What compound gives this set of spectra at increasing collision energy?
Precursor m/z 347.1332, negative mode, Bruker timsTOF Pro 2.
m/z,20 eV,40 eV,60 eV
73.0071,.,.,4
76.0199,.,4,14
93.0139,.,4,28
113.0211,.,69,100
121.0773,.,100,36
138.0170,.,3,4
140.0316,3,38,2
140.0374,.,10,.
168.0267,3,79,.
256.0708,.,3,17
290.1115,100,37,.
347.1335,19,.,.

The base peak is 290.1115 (C15H14F2N3O-) when the collision energy is low and 113.0211 (C6H3F2-) when it is high.
Q: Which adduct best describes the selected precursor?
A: [M-H]-
Q: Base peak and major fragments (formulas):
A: 290.1115 C15H14F2N3O-, 256.0708 C14H8F2N3-, 168.0267 C8H4F2NO-, 140.0316 C7H4F2N-, 121.0773 C7H9N2-, 113.0211 C6H3F2-, 93.0139 C6H2F-
Q: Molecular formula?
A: C17H18F2N4O2
Q: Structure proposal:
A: CNC(=O)C(NC(=O)c1ccc(N(C)C)nc1)c1ccc(F)c(F)c1
